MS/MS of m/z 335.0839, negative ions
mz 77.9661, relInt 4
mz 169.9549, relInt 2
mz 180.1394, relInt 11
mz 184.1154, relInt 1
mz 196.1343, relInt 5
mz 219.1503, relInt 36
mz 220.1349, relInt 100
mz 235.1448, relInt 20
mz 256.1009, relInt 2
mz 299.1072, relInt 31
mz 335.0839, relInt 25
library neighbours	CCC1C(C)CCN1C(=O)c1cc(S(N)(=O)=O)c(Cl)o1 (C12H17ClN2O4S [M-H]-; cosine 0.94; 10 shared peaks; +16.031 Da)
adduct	[M-H]-
formula	C13H21ClN2O4S
fragments	299.1072 C13H19N2O4S-, 220.1349 C13H18NO2-, 77.9661 NO2S-
groups	amide; sulfonamide; furan; aryl chloride
smiles	CCC(CC)CN(CC)C(=O)c1cc(S(N)(=O)=O)c(Cl)o1
instrument	Bruker timsTOF Pro 2
collision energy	20 eV
ccs	182.9
